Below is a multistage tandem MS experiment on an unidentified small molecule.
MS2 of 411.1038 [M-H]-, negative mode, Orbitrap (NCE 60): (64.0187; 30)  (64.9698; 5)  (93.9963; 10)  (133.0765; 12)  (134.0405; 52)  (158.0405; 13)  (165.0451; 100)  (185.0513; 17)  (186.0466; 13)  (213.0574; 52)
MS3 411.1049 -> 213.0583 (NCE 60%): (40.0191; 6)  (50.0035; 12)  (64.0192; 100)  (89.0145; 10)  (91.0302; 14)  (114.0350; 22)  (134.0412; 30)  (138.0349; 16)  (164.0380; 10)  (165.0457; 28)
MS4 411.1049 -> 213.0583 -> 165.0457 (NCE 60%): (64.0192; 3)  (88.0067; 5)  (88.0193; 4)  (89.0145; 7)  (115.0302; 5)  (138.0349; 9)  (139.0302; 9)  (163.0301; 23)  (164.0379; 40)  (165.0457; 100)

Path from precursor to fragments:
C19H16FN6O2S- -(C8H10N2O2S)-> C11H6FN4- -(FHN2)-> C11H5N2-
1. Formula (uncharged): C19H17FN6O2S
2. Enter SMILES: CNS(=O)(=O)c1ccc(CNc2ccc3nnc(-c4ccccc4F)n3n2)cc1
